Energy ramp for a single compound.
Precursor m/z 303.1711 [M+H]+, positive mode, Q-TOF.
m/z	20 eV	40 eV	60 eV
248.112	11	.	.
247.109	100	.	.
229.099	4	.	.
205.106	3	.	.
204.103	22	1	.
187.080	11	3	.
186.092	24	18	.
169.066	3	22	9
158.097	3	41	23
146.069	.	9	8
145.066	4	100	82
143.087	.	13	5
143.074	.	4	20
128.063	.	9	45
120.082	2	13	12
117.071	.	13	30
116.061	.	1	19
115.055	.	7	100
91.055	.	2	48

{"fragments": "247.109 C13H15N2O3+; 204.103 C12H14NO2+; 186.092 C12H12NO+; 169.066 C12H9O+; 158.097 C11H12N+; 143.087 C11H11+; 120.082 C8H10N+; 91.055 C7H7+", "formula": "C17H22N2O3", "smiles": "Cc1ccc(C2NC(=O)NC(C)=C2C(=O)OC(C)(C)C)cc1"}
